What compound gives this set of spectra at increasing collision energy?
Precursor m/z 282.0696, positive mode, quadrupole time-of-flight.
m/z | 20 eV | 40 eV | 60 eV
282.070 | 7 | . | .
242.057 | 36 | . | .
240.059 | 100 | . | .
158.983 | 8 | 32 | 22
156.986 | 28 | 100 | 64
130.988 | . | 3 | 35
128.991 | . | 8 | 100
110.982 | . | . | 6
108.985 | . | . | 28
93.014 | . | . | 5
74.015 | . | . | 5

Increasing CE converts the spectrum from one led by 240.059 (C12H12ClFNO+) to one led by 128.991 (C6H3ClF+).
ADDUCT	[M+H-CH3OH]+
FORMULA	C15H17ClFNO3
SMILES	COC(=O)CC1CCCCN1C(=O)c1cc(Cl)ccc1F
